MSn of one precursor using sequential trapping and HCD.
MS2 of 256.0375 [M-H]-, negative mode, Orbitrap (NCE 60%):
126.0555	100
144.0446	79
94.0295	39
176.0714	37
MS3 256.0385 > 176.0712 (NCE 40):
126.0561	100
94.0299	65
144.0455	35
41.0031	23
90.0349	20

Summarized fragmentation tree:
C11H11ClNO4- -(CHClO2)-> C10H10NO2-
Formula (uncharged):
C11H12ClNO4
Putative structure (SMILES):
COC(C)C(=O)Nc1ccc(Cl)c(C(=O)O)c1
